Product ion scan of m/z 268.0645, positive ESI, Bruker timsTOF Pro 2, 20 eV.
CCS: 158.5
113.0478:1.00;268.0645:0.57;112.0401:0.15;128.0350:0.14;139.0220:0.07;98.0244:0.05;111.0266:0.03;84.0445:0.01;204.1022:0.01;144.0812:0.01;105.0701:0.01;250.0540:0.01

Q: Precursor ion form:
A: [M+H]+
Q: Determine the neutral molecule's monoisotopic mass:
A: 267.0565
Q: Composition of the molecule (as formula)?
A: C12H13NO4S
Q: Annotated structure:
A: COc1cc(CS(=O)(=O)c2ccccc2C)on1
